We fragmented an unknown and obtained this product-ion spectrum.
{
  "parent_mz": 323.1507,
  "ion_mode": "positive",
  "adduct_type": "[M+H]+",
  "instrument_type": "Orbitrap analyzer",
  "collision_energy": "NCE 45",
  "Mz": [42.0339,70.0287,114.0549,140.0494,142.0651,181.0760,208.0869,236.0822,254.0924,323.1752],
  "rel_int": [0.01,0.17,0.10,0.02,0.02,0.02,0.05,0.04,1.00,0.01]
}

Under [M+H]+, neutral M equals 323.1507 - 1.0073 = 322.1434 Da.
Mass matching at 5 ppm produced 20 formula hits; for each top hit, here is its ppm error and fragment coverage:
C9H20FN8O2P +1.0 ppm, 100%
C18H18N4O2 +1.4 ppm, 100%
C10H22N6O4S +3.4 ppm, 97%
Equal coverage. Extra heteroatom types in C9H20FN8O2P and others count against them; C18H18N4O2 stands (+1.4 ppm, RDBE 12).
Going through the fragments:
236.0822 C14H10N3O+, loss of morpholine (C4H9NO)
208.0869 C13H10N3+, loss of C5H9NO2
114.0549 C5H8NO2+, loss of C13H11N3
70.0287 C3H4NO+, loss of C15H15N3O
Structure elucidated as Cc1cc(-c2ccccc2)nc2cc(C(=O)N3CCOCC3)nn12; its formula is C18H18N4O2.
